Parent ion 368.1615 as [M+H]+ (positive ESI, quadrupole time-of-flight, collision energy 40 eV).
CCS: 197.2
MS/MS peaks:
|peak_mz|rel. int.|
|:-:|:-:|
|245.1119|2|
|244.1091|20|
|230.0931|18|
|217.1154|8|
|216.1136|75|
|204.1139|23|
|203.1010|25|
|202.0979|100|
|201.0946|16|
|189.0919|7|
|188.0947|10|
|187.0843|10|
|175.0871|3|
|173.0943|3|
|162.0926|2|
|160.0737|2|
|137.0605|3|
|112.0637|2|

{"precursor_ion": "C20H22N3O4+", "fragments": "244.1091 C13H14N3O2+, 230.0931 C12H12N3O2+, 216.1136 C12H14N3O+, 204.1139 C11H14N3O+, 202.0979 C11H12N3O+", "formula": "C20H21N3O4", "rdbe": "12", "groups": "amide; methoxy; benzene ring; pyrazole", "smiles": "c1(OC)cccc(OCC(=O)Nc2cc(-c3cccc(OC)c3)nn2C)c1"}
